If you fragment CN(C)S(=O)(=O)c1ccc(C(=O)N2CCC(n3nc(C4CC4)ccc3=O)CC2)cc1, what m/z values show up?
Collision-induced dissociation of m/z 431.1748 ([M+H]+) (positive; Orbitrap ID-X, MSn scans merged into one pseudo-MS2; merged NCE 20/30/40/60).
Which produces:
| m/z | rel. int. | ion |
|---|---|---|
| 42.0338 | 56 | C2H4N+ |
| 44.0494 | 59 | C2H6N+ |
| 92.0162 | 132 | C2H6NOS+ |
| 108.0111 | 51 | C2H6NO2S+ |
| 120.0805 | 64 | C8H10N+ |
| 137.0708 | 342 | C7H9N2O+ |
| 148.0754 | 999 | C9H10NO+ |
| 202.1339 | 151 | C12H16N3+ |
| 212.0376 | 871 | C9H10NO3S+ |
| 295.1113 | 388 | C14H19N2O3S+ |
| 348.1012 | 63 | C16H18N3O4S+ |
| 431.1744 | 714 | C21H27N4O4S+ |
